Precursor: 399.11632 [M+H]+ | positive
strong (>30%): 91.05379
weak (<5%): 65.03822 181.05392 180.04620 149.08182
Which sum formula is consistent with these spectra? C17H18N8S2
Which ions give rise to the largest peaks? 91.05379 C7H7+
SMILES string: Cc1cc(C)n2nc(SCc3nnc(SCc4ccccc4)n3N)nc2n1
Instrument: Orbitrap ID-X
CE: NCE 60%
